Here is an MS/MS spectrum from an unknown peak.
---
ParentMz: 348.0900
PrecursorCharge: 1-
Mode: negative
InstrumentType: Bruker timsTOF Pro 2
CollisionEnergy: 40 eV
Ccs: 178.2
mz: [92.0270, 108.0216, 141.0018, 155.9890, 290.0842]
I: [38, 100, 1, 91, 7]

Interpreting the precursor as [M-H]- gives M = 348.0900 + 1.0073, i.e. 349.0973 Da.
Formula: C17H19NO5S, -3.2 ppm, RDBE 9 (one of 84 candidates at 10 ppm).
Working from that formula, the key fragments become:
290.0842 C15H16NO3S-, loss of C2H2O2
155.9890 C6H4O3S-, loss of C11H14NO2
92.0270 C6H4O-, loss of C11H14NO4S
Annotated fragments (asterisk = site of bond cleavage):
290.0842 *Oc1ccc(S(=O)(=O)N(C)c2cc(C)ccc2C)cc1
155.9890 *Oc1ccc(S(*)(=O)=O)cc1
92.0270 *Oc1ccc(*)cc1
This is 2-{4-[(2,5-dimethylphenyl)(methyl)sulfamoyl]phenoxy}acetic acid (C17H19NO5S): c1(C)ccc(C)c(N(C)S(=O)(=O)c2ccc(OCC(=O)O)cc2)c1
